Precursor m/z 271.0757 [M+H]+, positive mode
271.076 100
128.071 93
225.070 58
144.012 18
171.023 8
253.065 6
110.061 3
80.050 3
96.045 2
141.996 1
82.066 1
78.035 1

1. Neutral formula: C11H14N2O4S
2. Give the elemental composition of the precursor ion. C11H15N2O4S+
3. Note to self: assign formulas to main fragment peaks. 253.065 C11H13N2O3S+; 225.070 C10H13N2O2S+; 171.023 C6H7N2O2S+; 144.012 C5H6NO2S+; 128.071 C6H10NO2+
4. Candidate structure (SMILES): O=C(O)C1CCCN(S(=O)(=O)c2cccnc2)C1
5. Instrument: Bruker timsTOF Pro 2
6. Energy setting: 20 eV
7. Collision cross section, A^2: 157.0
